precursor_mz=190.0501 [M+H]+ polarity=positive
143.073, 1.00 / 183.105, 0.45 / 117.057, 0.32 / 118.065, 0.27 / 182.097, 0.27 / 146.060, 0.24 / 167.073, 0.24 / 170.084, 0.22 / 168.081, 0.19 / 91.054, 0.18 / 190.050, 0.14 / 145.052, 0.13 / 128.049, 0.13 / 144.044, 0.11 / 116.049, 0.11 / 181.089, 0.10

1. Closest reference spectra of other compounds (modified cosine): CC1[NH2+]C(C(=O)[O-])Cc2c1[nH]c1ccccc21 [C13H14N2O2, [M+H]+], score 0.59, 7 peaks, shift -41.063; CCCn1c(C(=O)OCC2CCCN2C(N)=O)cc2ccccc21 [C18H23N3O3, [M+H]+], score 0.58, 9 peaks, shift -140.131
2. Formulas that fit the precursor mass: C10H7NO3 (+1.2 ppm), C8H9F2NS (+2.4 ppm), C5H10F3NOS (-3.7 ppm); 4 CHNOPSFCl formulas within 5 ppm
3. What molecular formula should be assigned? C10H7NO3
4. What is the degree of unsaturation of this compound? 8
5. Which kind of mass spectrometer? Orbitrap ID-X
6. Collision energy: 60% (normalized)
